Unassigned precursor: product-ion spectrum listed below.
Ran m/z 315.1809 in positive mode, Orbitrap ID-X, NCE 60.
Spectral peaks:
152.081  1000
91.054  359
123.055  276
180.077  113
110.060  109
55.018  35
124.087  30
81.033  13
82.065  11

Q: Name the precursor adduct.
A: [M+H]+
Q: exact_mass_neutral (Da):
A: 314.1743
Q: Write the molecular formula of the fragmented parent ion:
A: C17H23N4O2+
Q: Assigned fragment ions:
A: 180.077 C8H10N3O2+, 152.081 C7H10N3O+, 123.055 C6H7N2O+, 91.054 C7H7+, 55.018 C3H3O+
Q: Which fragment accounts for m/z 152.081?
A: C7H10N3O+
Q: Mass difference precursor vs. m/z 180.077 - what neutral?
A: C9H13N
Q: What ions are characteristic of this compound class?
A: 91.054 = benzyl/tropylium
Q: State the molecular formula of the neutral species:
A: C17H22N4O2
Q: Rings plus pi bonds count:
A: 9
Q: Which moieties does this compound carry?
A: amide; benzene ring; pyrimidine
Q: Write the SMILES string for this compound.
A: CCc1cc(=O)n(CC(=O)N(CC)Cc2ccccc2)c(N)n1
